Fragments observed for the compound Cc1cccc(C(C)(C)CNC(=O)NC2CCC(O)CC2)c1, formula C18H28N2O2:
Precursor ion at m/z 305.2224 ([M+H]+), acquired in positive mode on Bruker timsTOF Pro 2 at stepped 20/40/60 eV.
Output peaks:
305.223 (707, C18H29N2O2+), 164.144 (317, C11H18N+), 159.113 (28, C7H15N2O2+), 147.117 (503, C11H15+), 119.086 (85, C9H11+), 105.071 (999), 103.055 (51), 98.097 (21, C6H12N+), 91.055 (23, C7H7+), 81.071 (66, C6H9+), 79.055 (77, C6H7+), 77.040 (62, C6H5+)
